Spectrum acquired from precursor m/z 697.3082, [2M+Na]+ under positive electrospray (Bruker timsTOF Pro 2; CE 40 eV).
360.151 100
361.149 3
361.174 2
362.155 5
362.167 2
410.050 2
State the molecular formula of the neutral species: C17H21F2N3O2. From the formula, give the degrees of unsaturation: 8.
